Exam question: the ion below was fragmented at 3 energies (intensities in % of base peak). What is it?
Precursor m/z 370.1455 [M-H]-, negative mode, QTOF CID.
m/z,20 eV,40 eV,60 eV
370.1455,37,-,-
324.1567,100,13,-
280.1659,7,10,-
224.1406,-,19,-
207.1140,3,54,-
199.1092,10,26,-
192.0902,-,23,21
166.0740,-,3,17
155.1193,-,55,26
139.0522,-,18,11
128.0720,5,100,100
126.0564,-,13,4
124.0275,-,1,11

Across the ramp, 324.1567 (C15H22N3O5-) is the base peak at the low end and 128.0720 (C6H10NO2-) at the high end.
{"formula": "C16H25N3O5S", "smiles": "CCC(=O)N1CSCC1C(=O)N(C)CC(=O)N1CCCC(C(=O)O)C1"}
